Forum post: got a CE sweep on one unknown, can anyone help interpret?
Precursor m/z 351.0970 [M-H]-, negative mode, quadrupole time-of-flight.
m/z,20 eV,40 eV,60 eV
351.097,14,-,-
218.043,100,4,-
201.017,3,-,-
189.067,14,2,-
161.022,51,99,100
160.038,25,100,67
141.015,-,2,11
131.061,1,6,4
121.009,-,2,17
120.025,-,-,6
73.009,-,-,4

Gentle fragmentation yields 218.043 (C9H7F3NO2-) as the main ion, while stronger fragmentation makes 161.022 (C7H4F3O-) the main ion.
Assign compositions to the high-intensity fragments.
218.043 C9H7F3NO2-, 189.067 C10H9N2O2-, 161.022 C7H4F3O-, 141.015 C7H3F2O-, 121.009 C7H2FO-
Predicted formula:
C17H15F3N2O3
Structure, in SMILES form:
O=C(COc1cccc(C(F)(F)F)c1)NC(=O)NCc1ccccc1
